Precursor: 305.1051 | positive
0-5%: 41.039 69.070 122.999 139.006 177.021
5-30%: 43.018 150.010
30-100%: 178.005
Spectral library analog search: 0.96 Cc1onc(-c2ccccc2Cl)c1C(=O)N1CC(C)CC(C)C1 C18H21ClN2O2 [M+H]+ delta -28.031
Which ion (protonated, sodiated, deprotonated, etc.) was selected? [M+H]+
Mass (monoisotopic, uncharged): 304.0979
Predicted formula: C16H17ClN2O2
Molecular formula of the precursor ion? C16H18ClN2O2+
Which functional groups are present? amide, benzene ring, aryl chloride
Give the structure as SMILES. Cc1onc(-c2ccccc2Cl)c1C(=O)NC1CCCC1
Which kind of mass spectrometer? Orbitrap ID-X
Energy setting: NCE 60%
